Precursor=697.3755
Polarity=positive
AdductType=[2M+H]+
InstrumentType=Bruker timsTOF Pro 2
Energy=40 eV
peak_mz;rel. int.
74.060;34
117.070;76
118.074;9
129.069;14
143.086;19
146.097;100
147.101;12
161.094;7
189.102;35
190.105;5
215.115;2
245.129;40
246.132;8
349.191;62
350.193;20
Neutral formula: C22H24N2O2
Assign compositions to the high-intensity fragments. 349.191 C22H25N2O2+, 146.097 C10H12N+, 117.070 C9H9+
From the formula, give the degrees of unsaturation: 12
Structure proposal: O=C(NC1CCOC(c2ccccc2)C1)NC1C2Cc3ccccc3C21
